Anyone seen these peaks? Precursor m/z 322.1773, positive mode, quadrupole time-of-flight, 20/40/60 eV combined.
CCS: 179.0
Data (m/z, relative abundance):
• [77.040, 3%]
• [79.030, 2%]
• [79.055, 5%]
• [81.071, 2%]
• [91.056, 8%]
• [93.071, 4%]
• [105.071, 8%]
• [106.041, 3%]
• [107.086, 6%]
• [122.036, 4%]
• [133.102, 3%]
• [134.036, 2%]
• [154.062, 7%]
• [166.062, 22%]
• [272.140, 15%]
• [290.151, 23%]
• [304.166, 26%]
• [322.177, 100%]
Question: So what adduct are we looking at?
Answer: [M+H]+
Question: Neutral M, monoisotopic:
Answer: 321.1689
Question: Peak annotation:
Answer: 304.166 C16H22N3O3+, 290.151 C15H20N3O3+, 272.140 C15H18N3O2+, 166.062 C7H8N3O2+, 154.062 C6H8N3O2+, 107.086 C8H11+, 105.071 C8H9+, 91.056 C7H7+
Question: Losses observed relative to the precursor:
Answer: H2O (water) to 304.166; CH4O (methanol) to 290.151
Question: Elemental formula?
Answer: C16H23N3O4
Question: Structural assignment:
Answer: COC(=O)c1ccc(NCC2CCC3(CCOCC3)C2O)nn1
